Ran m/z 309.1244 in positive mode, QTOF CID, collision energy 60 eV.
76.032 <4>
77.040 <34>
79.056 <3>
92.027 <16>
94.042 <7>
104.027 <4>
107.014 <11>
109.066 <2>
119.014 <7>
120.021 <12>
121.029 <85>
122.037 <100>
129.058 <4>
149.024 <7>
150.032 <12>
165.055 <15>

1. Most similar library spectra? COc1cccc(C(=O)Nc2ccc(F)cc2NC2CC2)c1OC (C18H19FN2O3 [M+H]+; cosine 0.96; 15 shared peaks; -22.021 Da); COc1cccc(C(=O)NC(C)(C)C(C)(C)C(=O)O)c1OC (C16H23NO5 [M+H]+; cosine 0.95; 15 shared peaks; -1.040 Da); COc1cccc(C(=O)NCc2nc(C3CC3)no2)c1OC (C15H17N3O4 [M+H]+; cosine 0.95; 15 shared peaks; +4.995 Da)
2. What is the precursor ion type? [M+H]+
3. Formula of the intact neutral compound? C18H16N2O3
4. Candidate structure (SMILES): COc1cccc(C(=O)Nc2cccc3cccnc23)c1OC
